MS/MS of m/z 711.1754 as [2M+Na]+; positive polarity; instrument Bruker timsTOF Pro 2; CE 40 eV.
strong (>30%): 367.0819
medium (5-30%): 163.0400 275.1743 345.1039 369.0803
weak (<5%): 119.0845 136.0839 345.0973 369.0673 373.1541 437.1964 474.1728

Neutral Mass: 344.0928
Precursor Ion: C36H34Cl2N4NaO6+
Fragments: 367.0819 C18H17ClN2NaO3+; 163.0400 C9H7O3+
Formula: C18H17ClN2O3
Groups: amide, aniline nitrogen, benzene ring, aryl chloride
Smiles: CN1CCN(C(=O)c2cccc3c2OCCO3)c2cc(Cl)ccc21
Name: 6-chloro-4-(2,3-dihydro-1,4-benzodioxine-5-carbonyl)-1-methyl-1,2,3,4-tetrahydroquinoxaline
